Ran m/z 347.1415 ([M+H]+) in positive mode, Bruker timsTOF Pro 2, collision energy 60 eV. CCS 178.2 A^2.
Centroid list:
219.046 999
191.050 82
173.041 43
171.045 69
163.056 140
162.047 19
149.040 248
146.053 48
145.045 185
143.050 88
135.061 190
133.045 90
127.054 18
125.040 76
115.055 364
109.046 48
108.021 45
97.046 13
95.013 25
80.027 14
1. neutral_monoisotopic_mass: 346.1329
2. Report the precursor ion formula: C18H20FN2O4+
3. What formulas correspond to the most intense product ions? 219.046 C12H8FO3+, 163.056 C10H8FO+, 145.045 C10H6F+
4. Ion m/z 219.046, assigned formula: C12H8FO3+
5. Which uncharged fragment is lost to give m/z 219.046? C6H12N2O
6. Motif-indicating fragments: 109.046 = fluorobenzyl
7. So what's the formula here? C18H19FN2O4
8. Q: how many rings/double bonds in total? 10
9. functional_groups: amide, lactam, benzene ring, furan, aryl fluoride
10. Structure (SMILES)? CC1C(=O)NCCCN1C(=O)c1ccc(COc2ccc(F)cc2)o1
